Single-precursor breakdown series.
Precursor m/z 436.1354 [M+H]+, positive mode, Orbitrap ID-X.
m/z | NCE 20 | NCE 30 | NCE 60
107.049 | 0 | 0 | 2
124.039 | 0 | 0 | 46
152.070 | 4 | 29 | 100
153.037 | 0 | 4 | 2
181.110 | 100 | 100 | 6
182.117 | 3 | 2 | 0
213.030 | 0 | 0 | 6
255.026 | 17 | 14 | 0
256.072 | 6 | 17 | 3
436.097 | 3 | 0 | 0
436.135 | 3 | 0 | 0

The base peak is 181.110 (C10H15NO2+) when the collision energy is low and 152.070 (C8H10NO2+) when it is high.
Question: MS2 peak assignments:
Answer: 255.026 C10H11N2O2S2+; 181.110 C10H15NO2+; 152.070 C8H10NO2+
Question: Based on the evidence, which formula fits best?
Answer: C20H25N3O4S2
Question: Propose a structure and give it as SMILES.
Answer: CCOc1ccc(OCC)c(NS(=O)(=O)c2c(C)sc(C)c2-c2cc(C)[nH]n2)c1
